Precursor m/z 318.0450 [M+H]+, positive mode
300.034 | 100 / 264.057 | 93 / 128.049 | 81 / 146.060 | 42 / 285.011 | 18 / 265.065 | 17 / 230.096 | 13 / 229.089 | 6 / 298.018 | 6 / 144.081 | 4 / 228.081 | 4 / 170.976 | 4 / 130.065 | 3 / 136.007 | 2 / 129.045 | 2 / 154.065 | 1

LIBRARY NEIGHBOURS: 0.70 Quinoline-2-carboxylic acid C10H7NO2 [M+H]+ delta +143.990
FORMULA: C17H13Cl2NO
FRAGMENTS: 300.034 C17H12Cl2N+; 265.065 C17H12ClN+; 264.057 C17H11ClN+; 230.096 C17H12N+; 229.089 C17H11N+; 228.081 C17H10N+; 144.081 C10H10N+; 128.049 C9H6N+
NEUTRAL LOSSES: H2O (water) to 300.034
RDBE: 11
SMILES: OC(Cc1ccc2ccccc2n1)c1ccc(Cl)c(Cl)c1
NAME: 1-(3,4-dichlorophenyl)-2-(2-quinolinyl)ethanol
INSTRUMENT: Orbitrap ID-X
COLLISION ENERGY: 60% (normalized)
